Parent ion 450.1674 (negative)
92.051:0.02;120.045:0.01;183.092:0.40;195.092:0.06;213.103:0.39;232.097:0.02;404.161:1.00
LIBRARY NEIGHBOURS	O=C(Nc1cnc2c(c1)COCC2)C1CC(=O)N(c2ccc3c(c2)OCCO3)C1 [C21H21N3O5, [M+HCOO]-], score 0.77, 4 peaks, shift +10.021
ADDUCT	[M+HCOO]-
NEUTRAL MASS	405.1689
FORMULA	C23H23N3O4
FRAGMENTS	404.161 C23H22N3O4-, 213.103 C13H13N2O-, 183.092 C12H11N2-
NEUTRAL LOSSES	CH2O2 (formic acid from the adduct) to 404.161
SMILES	CC(NC(=O)C1CCOC1c1cnn(-c2ccccc2)c1)c1ccc2c(c1)OCO2
INSTRUMENT	Bruker timsTOF Pro 2
COLLISION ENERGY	stepped 20/40/60 eV
CCS	202.0
